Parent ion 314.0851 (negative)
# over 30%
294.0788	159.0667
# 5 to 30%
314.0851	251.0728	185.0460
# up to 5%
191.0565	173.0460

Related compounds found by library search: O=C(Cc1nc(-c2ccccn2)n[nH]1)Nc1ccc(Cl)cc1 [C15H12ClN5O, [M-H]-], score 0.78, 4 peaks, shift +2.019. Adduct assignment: [M-H]-. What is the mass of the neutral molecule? 315.0932. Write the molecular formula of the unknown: C15H11F2N5O. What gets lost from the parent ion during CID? FH (hydrogen fluoride) to 294.0788. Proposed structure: O=C(Cc1nc(-c2ccccn2)n[nH]1)Nc1cc(F)ccc1F. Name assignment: N-(2,5-DIFLUOROPHENYL)-2-[3-(PYRIDIN-2-YL)-1H-1,2,4-TRIAZOL-5-YL]ACETAMIDE. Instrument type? Orbitrap ID-X. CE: NCE 30%.
